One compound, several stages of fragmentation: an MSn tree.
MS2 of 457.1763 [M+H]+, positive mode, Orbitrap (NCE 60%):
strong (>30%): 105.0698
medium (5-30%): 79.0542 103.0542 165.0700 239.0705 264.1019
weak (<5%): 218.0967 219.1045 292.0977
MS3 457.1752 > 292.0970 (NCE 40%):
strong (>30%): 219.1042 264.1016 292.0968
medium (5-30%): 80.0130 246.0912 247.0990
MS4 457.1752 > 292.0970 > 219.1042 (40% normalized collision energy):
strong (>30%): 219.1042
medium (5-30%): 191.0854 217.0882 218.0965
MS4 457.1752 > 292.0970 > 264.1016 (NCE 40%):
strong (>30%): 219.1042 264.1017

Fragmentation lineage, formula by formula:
C27H25N2O5+ -(C9H11NO2)-> C18H14NO3+ -(C2HO3)-> C16H13N+
C27H25N2O5+ -(C9H11NO2)-> C18H14NO3+ -(CO)-> C17H14NO2+
Assigned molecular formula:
C27H24N2O5
Chemical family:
Benzenoids > Benzene and substituted derivatives > Biphenyls and derivatives
Structural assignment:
Cc1noc(-c2ccc(-c3ccc(CC(=O)O)cc3)cc2)c1NC(=O)OC(C)c1ccccc1
